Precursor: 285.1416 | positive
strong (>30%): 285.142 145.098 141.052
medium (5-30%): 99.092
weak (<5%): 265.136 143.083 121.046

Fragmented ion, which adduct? [M+H]+
Best-fit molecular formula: C14H18F2N2O2
Structural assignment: c1(C(C)N2CCN(CC(=O)O)CC2)ccc(F)cc1F
MS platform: Bruker timsTOF Pro 2
Collision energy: 20 eV
Collision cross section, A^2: 161.2
